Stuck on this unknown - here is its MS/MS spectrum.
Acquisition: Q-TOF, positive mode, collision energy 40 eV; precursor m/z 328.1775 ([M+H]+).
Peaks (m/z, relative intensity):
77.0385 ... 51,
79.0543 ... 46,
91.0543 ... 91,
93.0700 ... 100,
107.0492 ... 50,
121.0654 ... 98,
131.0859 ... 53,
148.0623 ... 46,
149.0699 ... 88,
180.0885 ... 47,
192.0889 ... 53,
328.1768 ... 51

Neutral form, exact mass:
327.1695
Identify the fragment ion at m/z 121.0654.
C8H9O+
Give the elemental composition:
C17H21N5O2
SMILES:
COCc1cc(N2CCC(C)CC2c2ccco2)n2ncnc2n1
